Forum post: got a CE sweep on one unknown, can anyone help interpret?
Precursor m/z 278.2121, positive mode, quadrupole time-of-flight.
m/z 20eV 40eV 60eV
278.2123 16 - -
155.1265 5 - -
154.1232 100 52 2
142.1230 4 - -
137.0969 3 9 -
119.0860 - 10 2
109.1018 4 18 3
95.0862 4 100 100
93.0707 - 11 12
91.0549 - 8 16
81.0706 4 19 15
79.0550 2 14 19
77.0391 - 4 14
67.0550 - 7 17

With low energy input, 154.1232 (C9H16NO+) is the prominent product ion; with high energy input, 95.0862 (C7H11+) is.
- Adduct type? [M+H]+
- Write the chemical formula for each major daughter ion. 154.1232 C9H16NO+, 119.0860 C9H11+, 109.1018 C8H13+, 95.0862 C7H11+, 93.0707 C7H9+, 91.0549 C7H7+, 81.0706 C6H9+, 79.0550 C6H7+
- Provide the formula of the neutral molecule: C17H27NO2
- Record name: 2-{bicyclo[2.2.1]heptan-2-yl}-N-[4-(prop-2-en-1-yl)oxan-4-yl]acetamide
- Propose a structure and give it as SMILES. C=CCC1(NC(=O)CC2CC3CCC2C3)CCOCC1
